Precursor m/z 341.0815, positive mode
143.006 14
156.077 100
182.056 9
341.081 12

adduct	[M+H]+
neutral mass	340.0738
formula	C14H14ClFN4O3
rdbe	9
smiles	O=C1NC(=O)C2(CCN(C(=O)NCc3c(F)cccc3Cl)C2)N1
name	N-[(2-chloro-6-fluorophenyl)methyl]-2,4-dioxo-1,3,7-triazaspiro[4.4]nonane-7-carboxamide
instrument	Bruker timsTOF Pro 2
collision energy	20 eV
ccs	175.4
